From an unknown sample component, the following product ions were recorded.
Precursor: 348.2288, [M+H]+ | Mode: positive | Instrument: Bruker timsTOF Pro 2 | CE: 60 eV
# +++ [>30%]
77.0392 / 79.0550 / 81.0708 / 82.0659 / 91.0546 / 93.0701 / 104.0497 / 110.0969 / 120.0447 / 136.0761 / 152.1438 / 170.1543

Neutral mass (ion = [M+H]+): 348.2288 - 1.0073 = 347.2215 Da.
Accurate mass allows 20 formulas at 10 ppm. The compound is C19H29N3O3 (+1.8 ppm, 7 rings plus double bonds).
With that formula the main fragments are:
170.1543 C10H20NO+, loss of C9H10N2O2
136.0761 C8H10NO+, loss of C11H20N2O2
120.0447 C7H6NO+, loss of C12H24N2O2
104.0497 C7H6N+, loss of C12H24N2O3
81.0708 C6H9+, loss of C13H21N3O3
79.0550 C6H7+, loss of C13H23N3O3
77.0392 C6H5+, loss of C13H25N3O3
Assign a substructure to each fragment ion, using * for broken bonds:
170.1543 *N1CCC(C2CCCCO2)CC1
136.0761 *CCc1cccnc1OC
120.0447 *Cc1cccnc1OC
104.0497 *CCc1cccnc1*
Our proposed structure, COc1ncccc1CCNC(=O)N1CCC(C2CCCCO2)CC1, matches the formula C19H29N3O3.
